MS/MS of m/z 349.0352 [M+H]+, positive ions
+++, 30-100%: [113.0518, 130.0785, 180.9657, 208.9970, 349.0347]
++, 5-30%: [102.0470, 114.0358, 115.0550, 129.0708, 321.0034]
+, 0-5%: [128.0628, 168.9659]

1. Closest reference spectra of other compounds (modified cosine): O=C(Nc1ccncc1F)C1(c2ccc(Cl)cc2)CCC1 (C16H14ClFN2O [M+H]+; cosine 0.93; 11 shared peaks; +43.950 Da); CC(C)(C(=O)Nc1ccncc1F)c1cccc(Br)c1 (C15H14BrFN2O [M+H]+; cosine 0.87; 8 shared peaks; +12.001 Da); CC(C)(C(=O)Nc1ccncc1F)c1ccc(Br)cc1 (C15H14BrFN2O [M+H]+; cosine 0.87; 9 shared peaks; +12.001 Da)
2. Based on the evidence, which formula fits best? C16H14BrFN2O
3. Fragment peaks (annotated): 321.0034 C14H11BrFN2O+, 113.0518 C5H6FN2+
4. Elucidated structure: O=C(Nc1ccncc1F)C1(c2ccc(Br)cc2)CCC1
5. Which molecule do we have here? 1-(4-bromophenyl)-N-(3-fluoropyridin-4-yl)cyclobutane-1-carboxamide
6. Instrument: Bruker timsTOF Pro 2
7. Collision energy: 20/40/60 eV combined
8. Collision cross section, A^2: 175.7
